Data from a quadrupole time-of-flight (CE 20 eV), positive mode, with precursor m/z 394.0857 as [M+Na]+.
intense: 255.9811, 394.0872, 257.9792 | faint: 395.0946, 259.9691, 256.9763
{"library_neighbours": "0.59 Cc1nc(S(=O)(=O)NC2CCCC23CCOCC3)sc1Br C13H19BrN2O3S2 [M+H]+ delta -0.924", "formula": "C17H22ClNO4S", "precursor_ion": "C17H22ClNNaO4S+", "fragments": "255.9811 C8H8ClNNaO3S+", "smiles": "COc1cc(Cl)ccc1S(=O)(=O)N1CC2(CCOCC2)C1C1CC1"}
